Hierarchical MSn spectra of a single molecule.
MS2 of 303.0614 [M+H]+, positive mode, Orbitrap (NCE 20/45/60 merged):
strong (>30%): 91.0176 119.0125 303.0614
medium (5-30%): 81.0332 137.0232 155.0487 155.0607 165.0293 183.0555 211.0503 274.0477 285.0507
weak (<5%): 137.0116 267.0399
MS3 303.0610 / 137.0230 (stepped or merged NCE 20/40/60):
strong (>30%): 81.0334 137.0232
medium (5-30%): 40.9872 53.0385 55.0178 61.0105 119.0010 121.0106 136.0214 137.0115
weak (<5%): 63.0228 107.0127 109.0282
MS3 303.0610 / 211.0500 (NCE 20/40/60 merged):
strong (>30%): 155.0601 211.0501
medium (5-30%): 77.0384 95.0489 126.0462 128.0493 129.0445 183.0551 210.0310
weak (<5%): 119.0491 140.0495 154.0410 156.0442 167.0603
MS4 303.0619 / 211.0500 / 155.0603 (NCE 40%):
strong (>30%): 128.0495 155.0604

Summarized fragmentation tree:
C14H11N2O6+, minus C7H6N2O3 gives C7H5O3+
C14H11N2O6+, minus C2H4O4 gives C12H7N2O2+, minus C2O2 gives C10H7N2+
formula	C14H10N2O6
class	Organoheterocyclic compounds > Azobenzenes
name	Olsalazine
smiles	O=C(O)c1cc(N=Nc2ccc(O)c(C(=O)O)c2)ccc1O
